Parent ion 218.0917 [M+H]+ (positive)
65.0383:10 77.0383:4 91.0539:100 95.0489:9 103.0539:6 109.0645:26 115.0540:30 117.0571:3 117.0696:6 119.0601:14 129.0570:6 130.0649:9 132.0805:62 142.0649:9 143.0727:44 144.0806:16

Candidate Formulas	C8H15ClF3N (-0.4 ppm), C6H12ClN7 (+0.7 ppm), C6H11F4N3O (+2.8 ppm), C11H11N3O2 (-3.2 ppm)
Formula	C11H11N3O2
Fragments	91.0539 C7H7+; 77.0383 C6H5+
Rdbe	8
Smiles	Cc1ccc(-n2nnc(C(=O)O)c2C)cc1
Instrument	Orbitrap ID-X
Collision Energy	60% (normalized)
